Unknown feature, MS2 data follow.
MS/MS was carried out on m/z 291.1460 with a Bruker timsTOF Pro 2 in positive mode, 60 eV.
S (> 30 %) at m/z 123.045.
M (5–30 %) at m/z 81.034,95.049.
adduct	[M+H]+
neutral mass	290.1379
formula	C14H18N4O3
name	4-(2,5-dimethylfuran-3-carbonyl)-2-[(1H-1,2,3-triazol-1-yl)methyl]morpholine
smiles	Cc1cc(C(=O)N2CCOC(Cn3ccnn3)C2)c(C)o1
